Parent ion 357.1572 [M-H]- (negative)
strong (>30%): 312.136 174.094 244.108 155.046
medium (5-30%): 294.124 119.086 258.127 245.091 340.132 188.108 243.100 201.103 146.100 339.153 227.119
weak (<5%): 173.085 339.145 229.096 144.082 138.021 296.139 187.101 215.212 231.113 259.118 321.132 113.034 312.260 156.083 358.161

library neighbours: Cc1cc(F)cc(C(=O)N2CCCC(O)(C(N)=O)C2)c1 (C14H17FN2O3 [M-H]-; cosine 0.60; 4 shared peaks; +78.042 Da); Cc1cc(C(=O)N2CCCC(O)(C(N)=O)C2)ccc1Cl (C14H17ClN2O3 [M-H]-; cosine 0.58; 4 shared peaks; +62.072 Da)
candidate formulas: C18H22N4O4 (+1.0 ppm), C17H27ClN2O4 (-4.1 ppm), C12H27ClN4O6 (+7.2 ppm), C15H32ClFN2S2 (-9.7 ppm); 67 CHNOPSFCl formulas within 10 ppm
formula: C18H22N4O4
neutral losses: CH3NO (formamide (or NH3 + CO)) to 312.136
smiles: CC(C)c1cccc(-n2cc(O)c(C(=O)N3CCC(O)(C(N)=O)C3)n2)c1
name: 3-hydroxy-1-{4-hydroxy-1-[3-(propan-2-yl)phenyl]-1H-pyrazole-3-carbonyl}pyrrolidine-3-carboxamide
instrument: Bruker timsTOF Pro 2
collision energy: 40 eV
ccs: 196.5
